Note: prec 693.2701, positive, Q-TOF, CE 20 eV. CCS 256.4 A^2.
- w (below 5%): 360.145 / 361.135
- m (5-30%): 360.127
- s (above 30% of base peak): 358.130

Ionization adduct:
[2M+Na]+
Neutral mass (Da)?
335.1401
Predicted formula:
C17H22ClN3O2
